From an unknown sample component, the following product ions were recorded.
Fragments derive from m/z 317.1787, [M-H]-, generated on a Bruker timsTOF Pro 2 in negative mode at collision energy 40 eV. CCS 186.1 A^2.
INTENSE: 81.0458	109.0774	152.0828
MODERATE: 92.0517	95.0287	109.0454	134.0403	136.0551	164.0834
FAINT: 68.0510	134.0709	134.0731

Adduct [M-H]- -> M = 317.1787 + 1.0073 = 318.1860 Da
Filtering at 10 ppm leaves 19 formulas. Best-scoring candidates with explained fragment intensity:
C17H23FN4O +1.2 ppm, 100%
C14H24F2N4O2 -2.4 ppm, 98%
C15H28FN2O2P -4.0 ppm, 97%
C14H27FN4OS -9.4 ppm, 98%
Fragment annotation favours C17H23FN4O, with a +1.2 ppm error and RDBE of 8.
Interpreting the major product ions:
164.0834 C8H10N3O-, loss of C9H12FN
152.0828 C7H10N3O-, loss of C10H12FN
136.0551 C8H7FN-, loss of C9H15N3O
109.0774 C6H9N2-, loss of C11H13FN2O
109.0454 C7H6F-, loss of C10H16N4O
95.0287 C6H4F-, loss of C11H18N4O
81.0458 C4H5N2-, loss of C13H17FN2O
Compound: CCCc1cc(C(=O)NCC(c2cccc(F)c2)N(C)C)n[nH]1; Formula: C17H23FN4O
